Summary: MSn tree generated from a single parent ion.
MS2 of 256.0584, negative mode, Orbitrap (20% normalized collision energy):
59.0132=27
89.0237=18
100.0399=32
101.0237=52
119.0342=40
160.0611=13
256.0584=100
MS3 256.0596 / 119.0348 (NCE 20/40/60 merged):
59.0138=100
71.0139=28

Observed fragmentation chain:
C8H15ClNO6-, minus C4H8ClNO2 gives C4H7O4-
adduct: [M+Cl]-
formula: C8H15NO6
class: Organooxygen compounds
smiles: CC(=O)NC(C=O)C(O)C(O)C(O)CO
reported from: Phaseolus vulgaris, Homo sapiens
